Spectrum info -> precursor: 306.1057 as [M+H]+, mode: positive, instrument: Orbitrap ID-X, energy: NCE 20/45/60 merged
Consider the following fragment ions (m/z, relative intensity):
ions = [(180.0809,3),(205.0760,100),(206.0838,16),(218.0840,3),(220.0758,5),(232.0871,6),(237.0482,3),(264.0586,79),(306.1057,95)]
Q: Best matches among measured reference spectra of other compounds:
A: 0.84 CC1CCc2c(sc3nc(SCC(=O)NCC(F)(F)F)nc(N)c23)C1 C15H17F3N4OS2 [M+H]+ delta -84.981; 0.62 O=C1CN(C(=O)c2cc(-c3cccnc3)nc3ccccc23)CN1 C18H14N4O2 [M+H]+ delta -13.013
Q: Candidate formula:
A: C18H15N3S
Q: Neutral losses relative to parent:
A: C3H6 (propene) to 264.0586
Q: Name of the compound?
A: 3-(propylthio)phenanthro[9,10-e][1,2,4]triazine
Q: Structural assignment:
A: n1nc(SCCC)nc2c3ccccc3c3ccccc3c12
